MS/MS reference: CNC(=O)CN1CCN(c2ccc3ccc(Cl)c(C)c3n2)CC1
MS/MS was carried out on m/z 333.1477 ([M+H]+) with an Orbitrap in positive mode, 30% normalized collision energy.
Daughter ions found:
(72.044,2)(C3H6NO+) (82.065,2)(C5H8N+) (115.087,4)(C5H11N2O+) (141.102,8)(C7H13N2O+) (193.053,4)(C10H10ClN2+) (219.069,100)(C12H12ClN2+) (245.084,3)(C14H14ClN2+) (248.095,5)(C13H15ClN3+) (274.111,7)(C15H17ClN3+) (333.148,5)(C17H22ClN4O+)
